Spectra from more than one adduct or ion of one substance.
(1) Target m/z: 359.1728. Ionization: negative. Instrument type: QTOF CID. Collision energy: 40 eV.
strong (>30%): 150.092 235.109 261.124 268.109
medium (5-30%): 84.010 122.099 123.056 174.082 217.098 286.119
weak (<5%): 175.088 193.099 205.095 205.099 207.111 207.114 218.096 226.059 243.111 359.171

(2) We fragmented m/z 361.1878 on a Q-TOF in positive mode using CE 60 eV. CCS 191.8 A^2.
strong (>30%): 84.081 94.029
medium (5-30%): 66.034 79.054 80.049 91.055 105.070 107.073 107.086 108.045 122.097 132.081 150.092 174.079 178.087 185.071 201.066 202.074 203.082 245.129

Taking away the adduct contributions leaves 360.1801 from 359.1728 as [M-H]-, 360.1805 from 361.1878 as [M+H]+.
{"formula": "C18H24N4O4", "fragments": "from the [M+H]+ precursor, 203.082 C11H11N2O2+; 202.074 C11H10N2O2+; 150.092 C9H12NO+; 108.045 C6H6NO+; 94.029 C5H4NO+", "smiles": "CCc1nnc(C2CC(O)CN2C(=O)c2cc(O)nc(CC(C)C)c2)o1"}
